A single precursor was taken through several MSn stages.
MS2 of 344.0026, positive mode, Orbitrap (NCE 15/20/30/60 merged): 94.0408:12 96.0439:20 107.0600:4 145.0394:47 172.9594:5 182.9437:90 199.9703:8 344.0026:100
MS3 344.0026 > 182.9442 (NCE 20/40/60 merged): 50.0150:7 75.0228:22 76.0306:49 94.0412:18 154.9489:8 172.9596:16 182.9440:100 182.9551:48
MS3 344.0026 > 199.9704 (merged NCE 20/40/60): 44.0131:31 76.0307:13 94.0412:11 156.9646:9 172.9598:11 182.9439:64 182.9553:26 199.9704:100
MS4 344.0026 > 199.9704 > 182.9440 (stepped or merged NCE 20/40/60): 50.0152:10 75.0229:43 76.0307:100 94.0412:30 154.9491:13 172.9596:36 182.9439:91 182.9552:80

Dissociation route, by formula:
C15H11BrN3O2+ -(C8H7N3O)-> C7H4BrO+
C15H11BrN3O2+ -(C8H4N2O)-> C7H7BrNO+ -(H3N)-> C7H4BrO+
{"adduct": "[M+H]+", "formula": "C15H10BrN3O2", "smiles": "O=C(Nc1cc(-c2ccccn2)no1)c1ccccc1Br", "name": "2-BROMO-N-[3-(PYRIDIN-2-YL)-1,2-OXAZOL-5-YL]BENZAMIDE"}
